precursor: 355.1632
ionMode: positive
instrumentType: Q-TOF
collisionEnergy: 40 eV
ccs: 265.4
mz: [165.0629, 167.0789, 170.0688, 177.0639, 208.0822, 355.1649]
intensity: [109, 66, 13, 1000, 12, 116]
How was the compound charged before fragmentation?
[M+Na]+
What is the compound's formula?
C18H24N2O4
Formula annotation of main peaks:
177.0639 C7H10N2NaO2+, 167.0789 C6H12N2NaO2+, 165.0629 C6H10N2NaO2+
rdbe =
8
Structure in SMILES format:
COC1CC(C(N)=O)N(C(=O)COc2ccc3c(c2)CCCC3)C1
